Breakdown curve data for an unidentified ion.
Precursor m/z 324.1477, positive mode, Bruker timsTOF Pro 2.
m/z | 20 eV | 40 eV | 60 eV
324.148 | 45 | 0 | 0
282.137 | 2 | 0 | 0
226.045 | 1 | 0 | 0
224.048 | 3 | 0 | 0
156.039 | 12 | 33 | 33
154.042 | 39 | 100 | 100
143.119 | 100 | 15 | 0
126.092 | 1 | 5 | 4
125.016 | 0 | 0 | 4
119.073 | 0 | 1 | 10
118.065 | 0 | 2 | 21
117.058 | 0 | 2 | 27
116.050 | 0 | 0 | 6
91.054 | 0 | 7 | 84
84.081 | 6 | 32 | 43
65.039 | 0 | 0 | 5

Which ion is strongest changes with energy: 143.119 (C7H15N2O+) at the low end, 154.042 (C8H9ClN+) at the high end.
- Adduct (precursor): [M+H]+
- Base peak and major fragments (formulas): 154.042 C8H9ClN+; 143.119 C7H15N2O+; 119.073 C8H9N+; 118.065 C8H8N+; 117.058 C8H7N+; 91.054 C7H7+; 84.081 C5H10N+
- From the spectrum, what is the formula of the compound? C16H22ClN3O2
- Enter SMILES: CC(=O)NC1CCCN(C(=O)CNc2cccc(C)c2Cl)C1
